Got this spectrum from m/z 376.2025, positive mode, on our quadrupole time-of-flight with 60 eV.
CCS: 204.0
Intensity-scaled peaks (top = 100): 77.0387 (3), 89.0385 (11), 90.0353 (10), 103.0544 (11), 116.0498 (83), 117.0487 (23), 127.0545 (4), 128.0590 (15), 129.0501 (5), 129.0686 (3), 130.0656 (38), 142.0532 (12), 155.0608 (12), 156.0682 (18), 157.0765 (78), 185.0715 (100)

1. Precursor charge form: [M+H]+
2. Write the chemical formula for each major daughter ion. 185.0715 C11H9N2O+; 157.0765 C10H9N2+; 156.0682 C10H8N2+; 155.0608 C10H7N2+; 142.0532 C9H6N2+; 130.0656 C9H8N+; 116.0498 C8H6N+; 89.0385 C7H5+
3. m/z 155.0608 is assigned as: C10H7N2+
4. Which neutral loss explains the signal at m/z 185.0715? C12H17NO
5. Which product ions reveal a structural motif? 77.0387 = phenyl
6. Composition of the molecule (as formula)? C23H25N3O2
7. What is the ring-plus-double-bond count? 13
8. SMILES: Cc1ccc(OC2CCN(C(=O)c3ccc(-n4ccc(C)n4)cc3)CC2)cc1
